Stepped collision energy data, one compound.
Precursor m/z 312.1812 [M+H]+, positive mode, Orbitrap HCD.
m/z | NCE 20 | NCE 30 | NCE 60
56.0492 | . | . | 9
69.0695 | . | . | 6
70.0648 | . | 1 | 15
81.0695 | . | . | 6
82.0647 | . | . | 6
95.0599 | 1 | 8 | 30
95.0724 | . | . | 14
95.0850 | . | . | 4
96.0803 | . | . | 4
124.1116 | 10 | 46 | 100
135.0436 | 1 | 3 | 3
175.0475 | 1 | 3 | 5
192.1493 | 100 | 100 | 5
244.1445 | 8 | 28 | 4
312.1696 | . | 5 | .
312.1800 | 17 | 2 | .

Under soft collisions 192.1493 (C11H18N3+) leads; under hard collisions 124.1116 (C8H14N+) leads.
Question: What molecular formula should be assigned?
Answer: C17H21N5O
Question: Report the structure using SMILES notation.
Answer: N#Cc1ccnc(OCC2CCN(CCn3cccn3)CC2)c1
